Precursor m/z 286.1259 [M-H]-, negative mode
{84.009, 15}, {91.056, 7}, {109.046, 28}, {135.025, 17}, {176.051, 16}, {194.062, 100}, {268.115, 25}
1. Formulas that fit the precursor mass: C17H18FNO2 (+3.6 ppm), C11H20F3NO4 (-4.4 ppm), C12H19ClFN5 (+6.5 ppm), C14H22FNO2S (-8.2 ppm), C12H16F3N5 (-9.1 ppm); 23 CHNOPSFCl formulas within 10 ppm
2. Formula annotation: C17H18FNO2
3. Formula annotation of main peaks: 268.115 C17H15FNO-; 194.062 C10H9FNO2-; 109.046 C7H6F-
4. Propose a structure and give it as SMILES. O=C(Cc1ccc(F)cc1)NCC(O)Cc1ccccc1
5. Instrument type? Bruker timsTOF Pro 2
6. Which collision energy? 20/40/60 eV combined
7. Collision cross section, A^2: 170.8
